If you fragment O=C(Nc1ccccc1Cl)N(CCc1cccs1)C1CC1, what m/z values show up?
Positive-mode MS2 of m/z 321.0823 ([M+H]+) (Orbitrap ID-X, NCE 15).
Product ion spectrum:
70.0650 [152]
111.0263 [282]
151.0576 [43]
168.0843 [1000]
223.0638 [45]
321.0826 [76]
